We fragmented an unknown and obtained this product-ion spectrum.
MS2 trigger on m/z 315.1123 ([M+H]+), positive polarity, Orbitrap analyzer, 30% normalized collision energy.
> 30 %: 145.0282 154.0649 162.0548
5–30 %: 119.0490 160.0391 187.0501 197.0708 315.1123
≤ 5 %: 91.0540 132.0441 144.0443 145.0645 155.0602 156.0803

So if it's [M+H]+, the molecule itself is 315.1123 - 1.0073 = 314.1050 Da.
Candidate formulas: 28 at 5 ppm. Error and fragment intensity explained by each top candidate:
C10H12F2N8O2 -0.3 ppm, 100%
C20H14N2O2 -1.6 ppm, 100%
C11H16FN6O2P -2.0 ppm, 100%
C13H11FN8O +3.3 ppm, 62%
Tied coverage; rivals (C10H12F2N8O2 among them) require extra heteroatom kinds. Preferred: C20H14N2O2, -1.6 ppm, RDBE 15.
Fragment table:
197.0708 C12H9N2O+, loss of C8H6O
162.0548 C9H8NO2+, loss of C11H7N
154.0649 C11H8N+, loss of C9H7NO2
145.0282 C9H5O2+, loss of C11H10N2
119.0490 C8H7O+, loss of C12H8N2O
Substructures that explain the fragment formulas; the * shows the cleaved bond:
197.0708 *C(=O)NN=Cc1cccc2ccccc12
162.0548 *NC(=O)c1cc2ccccc2o1
154.0649 *N=Cc1cccc2ccccc12
145.0282 *C(=O)c1cc2ccccc2o1
Taken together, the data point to N'-(1-naphthylmethylene)-1-benzofuran-2-carbohydrazide (C20H14N2O2; O=C(NN=Cc1cccc2ccccc12)c1cc2ccccc2o1).
